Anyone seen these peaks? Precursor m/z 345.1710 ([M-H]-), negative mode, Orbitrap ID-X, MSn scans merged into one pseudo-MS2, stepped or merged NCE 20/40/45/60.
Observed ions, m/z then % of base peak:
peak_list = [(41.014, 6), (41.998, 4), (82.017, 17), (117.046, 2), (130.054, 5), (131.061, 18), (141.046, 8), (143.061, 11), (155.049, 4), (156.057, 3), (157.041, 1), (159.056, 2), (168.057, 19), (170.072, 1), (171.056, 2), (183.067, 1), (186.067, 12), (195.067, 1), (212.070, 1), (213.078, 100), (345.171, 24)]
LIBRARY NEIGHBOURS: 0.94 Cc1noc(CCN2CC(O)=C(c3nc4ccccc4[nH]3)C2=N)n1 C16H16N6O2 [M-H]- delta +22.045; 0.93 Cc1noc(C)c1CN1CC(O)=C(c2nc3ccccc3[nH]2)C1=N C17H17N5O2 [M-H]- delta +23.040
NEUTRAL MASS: 346.1794
CANDIDATE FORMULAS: C16H22F4N4 (+0.6 ppm), C21H22N4O (-3.1 ppm), C13H29ClF2N4S (+3.8 ppm); 23 CHNOPSFCl formulas within 5 ppm
FORMULA: C21H22N4O
PRECURSOR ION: C21H21N4O-
FRAGMENTS: 213.078 C11H9N4O-; 168.057 C10H6N3-; 131.061 C8H7N2-
SMILES: CC(CCc1ccccc1)N1CC(O)=C(c2nc3ccccc3[nH]2)C1=N
